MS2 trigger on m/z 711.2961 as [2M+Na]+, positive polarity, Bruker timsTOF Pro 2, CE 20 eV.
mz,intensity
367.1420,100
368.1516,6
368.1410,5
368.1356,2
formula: C19H21FN2O3
